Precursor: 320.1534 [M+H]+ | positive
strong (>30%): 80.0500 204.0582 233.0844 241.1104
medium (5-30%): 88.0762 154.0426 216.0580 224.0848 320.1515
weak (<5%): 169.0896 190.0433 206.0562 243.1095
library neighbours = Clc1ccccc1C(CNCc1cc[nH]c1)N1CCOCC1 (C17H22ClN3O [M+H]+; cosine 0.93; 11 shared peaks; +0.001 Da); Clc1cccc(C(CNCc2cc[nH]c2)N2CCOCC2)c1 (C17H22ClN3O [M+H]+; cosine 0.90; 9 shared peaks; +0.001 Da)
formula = C17H22ClN3O
fragments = 241.1104 C12H18ClN2O+; 233.0844 C13H14ClN2+; 204.0582 C12H11ClN+
smiles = c1cc(Cl)ccc1C(CNCc1cc[nH]c1)N1CCOCC1
name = [2-(4-chlorophenyl)-2-(morpholin-4-yl)ethyl][(1H-pyrrol-3-yl)methyl]amine
instrument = Bruker timsTOF Pro 2
collision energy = 20 eV
ccs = 250.9
